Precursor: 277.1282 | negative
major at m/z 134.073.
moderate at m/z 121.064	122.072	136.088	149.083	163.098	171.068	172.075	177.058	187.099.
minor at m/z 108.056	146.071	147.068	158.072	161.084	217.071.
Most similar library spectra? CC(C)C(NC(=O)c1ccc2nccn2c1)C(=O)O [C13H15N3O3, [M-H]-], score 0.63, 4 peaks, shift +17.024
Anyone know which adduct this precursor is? [M-H]-
Monoisotopic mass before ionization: 278.1354
What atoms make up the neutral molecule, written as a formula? C11H17F3N4O
Can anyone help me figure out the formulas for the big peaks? 163.098 C8H11N4-, 149.083 C7H9N4-, 136.088 C7H10N3-, 134.073 C7H8N3-, 122.072 C6H8N3-
Which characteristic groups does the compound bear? tertiary amine, trifluoromethyl
Putative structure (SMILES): Cc1n[nH]c(C2CCOC2CN(C)CC(F)(F)F)n1
Instrument: Bruker timsTOF Pro 2
Which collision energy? 40 eV
Collision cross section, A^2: 159.5
